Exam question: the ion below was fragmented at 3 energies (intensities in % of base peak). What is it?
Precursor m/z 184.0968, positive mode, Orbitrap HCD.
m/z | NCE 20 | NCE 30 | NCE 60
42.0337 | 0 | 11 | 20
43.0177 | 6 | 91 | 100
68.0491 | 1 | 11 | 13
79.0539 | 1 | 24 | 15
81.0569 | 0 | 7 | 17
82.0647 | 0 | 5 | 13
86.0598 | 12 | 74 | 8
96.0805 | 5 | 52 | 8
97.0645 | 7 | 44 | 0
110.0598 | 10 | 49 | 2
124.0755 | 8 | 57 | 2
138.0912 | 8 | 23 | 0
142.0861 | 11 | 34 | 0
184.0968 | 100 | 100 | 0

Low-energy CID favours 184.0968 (C9H14NO3+), whereas high-energy CID favours 43.0177 (C2H3O+).
{"adduct": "[M+H]+", "fragments": "142.0861 C7H12NO2+, 138.0912 C8H12NO+, 124.0755 C7H10NO+, 110.0598 C6H8NO+, 96.0805 C6H10N+, 82.0647 C5H8N+, 81.0569 C5H7N+, 68.0491 C4H6N+", "formula": "C9H13NO3", "smiles": "Cc1noc(C)c1CC(C)C(=O)O"}
